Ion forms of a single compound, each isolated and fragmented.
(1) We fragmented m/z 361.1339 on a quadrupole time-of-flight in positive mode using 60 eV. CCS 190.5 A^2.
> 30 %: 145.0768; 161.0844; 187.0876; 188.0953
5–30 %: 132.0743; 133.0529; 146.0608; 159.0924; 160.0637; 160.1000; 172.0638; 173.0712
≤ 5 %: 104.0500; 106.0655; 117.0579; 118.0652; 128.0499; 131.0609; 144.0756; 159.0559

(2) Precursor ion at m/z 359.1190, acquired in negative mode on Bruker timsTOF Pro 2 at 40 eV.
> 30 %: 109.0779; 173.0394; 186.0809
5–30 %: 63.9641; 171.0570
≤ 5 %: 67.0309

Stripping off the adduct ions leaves 360.1266 from 361.1339 as [M+H]+; 360.1263 from 359.1190 as [M-H]-.
Composition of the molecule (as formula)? C17H20N4O3S
Fragmentation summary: from the [M+H]+ precursor, 188.0953 C11H12N2O+; 187.0876 C11H11N2O+; 160.1000 C10H12N2+; 159.0924 C10H11N2+; 145.0768 C9H9N2+
Propose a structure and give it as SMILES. CCc1cc(=O)c2cc(NS(=O)(=O)c3cn(C(C)C)cn3)ccc2[nH]1
